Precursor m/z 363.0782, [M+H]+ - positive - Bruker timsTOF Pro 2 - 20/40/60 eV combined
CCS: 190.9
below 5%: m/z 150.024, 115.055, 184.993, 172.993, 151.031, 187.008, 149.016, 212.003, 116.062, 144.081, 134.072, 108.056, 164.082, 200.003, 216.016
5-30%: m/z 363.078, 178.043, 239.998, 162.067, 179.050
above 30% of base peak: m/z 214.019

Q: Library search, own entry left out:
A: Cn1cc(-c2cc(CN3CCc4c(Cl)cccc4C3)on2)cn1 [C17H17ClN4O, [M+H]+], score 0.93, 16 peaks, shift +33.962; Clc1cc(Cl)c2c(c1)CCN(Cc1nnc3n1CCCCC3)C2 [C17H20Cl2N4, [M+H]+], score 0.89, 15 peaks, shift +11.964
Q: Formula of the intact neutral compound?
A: C17H16Cl2N4O
Q: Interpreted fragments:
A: 214.019 C10H10Cl2N+; 184.993 C9H7Cl2+; 178.043 C10H9ClN+; 172.993 C8H7Cl2+; 162.067 C8H8N3O+; 151.031 C9H8Cl+; 150.024 C9H7Cl+; 115.055 C9H7+
Q: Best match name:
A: 6,8-dichloro-2-{[3-(1-methyl-1H-pyrazol-4-yl)-1,2-oxazol-5-yl]methyl}-1,2,3,4-tetrahydroisoquinoline
Q: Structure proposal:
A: Cn1cc(-c2cc(CN3CCc4cc(Cl)cc(Cl)c4C3)on2)cn1
